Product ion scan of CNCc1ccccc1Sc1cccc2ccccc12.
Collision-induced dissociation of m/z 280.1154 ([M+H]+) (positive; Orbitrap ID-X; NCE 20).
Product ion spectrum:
• peak 216.0936 / 0.08
• peak 247.0578 / 0.44
• peak 249.0733 / 1.00
• peak 280.1160 / 0.03
